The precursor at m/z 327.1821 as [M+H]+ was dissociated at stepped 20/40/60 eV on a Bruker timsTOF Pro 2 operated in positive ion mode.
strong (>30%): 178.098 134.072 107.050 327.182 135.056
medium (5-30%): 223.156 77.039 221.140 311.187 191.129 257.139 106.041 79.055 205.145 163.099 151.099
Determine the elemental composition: C18H22N4O2
Name: 1-{1H,4H,5H,6H-cyclopenta[c]pyrazole-3-carbonyl}-3-(2-methoxyphenyl)piperazine
What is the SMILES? COc1ccccc1C1CN(C(=O)c2n[nH]c3c2CCC3)CCN1
